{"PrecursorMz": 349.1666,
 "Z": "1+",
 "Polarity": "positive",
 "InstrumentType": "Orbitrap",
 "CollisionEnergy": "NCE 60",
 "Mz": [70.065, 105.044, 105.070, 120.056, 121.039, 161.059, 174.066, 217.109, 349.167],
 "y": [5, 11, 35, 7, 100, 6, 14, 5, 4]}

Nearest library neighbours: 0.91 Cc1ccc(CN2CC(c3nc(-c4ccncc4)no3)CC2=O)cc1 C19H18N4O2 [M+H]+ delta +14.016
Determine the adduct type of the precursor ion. [M+H]+
Formulas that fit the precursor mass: C20H20N4O2 (+2.0 ppm), C18H25N2O3P (-2.7 ppm), C14H27F3O4S (+3.2 ppm), C20H28OS2 (+3.3 ppm); 31 CHNOPSFCl formulas within 5 ppm
Elemental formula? C20H20N4O2
Give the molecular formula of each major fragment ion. 217.109 C11H13N4O+, 174.066 C9H8N3O+, 161.059 C8H7N3O+, 121.039 C6H5N2O+, 120.056 C6H6N3+, 105.070 C8H9+, 105.044 C6H5N2+, 70.065 C4H8N+
Annotated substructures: amide, benzene ring, pyridine, pyrrolidine
Which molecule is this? 2-(2-METHYLPHENYL)-1-{3-[3-(PYRIDIN-4-YL)-1,2,4-OXADIAZOL-5-YL]PYRROLIDIN-1-YL}ETHAN-1-ONE
Which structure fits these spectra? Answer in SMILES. Cc1ccccc1CC(=O)N1CCC(c2nc(-c3ccncc3)no2)C1
